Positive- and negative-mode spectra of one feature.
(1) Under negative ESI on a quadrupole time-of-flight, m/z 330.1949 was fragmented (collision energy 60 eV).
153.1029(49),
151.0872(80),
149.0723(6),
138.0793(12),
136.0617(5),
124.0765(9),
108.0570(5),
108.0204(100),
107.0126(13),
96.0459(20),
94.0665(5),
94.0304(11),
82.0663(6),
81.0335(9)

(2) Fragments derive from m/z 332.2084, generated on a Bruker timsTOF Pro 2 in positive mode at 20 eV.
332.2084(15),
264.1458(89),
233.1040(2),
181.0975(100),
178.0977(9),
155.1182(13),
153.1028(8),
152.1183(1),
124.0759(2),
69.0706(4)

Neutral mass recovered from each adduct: 331.2022 from 330.1949 as [M-H]-, 331.2011 from 332.2084 as [M+H]+.
Based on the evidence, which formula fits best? C17H25N5O2
Assigned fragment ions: from the [M-H]- precursor, 153.1029 C8H13N2O-, 151.0872 C8H11N2O-, 108.0204 C4H2N3O-, 96.0459 C5H6NO-, 94.0304 C5H4NO-
Annotated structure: CC(C1CC1)n1cc(NC(=O)N2CCCC3C(=O)N(C)CC32)cn1
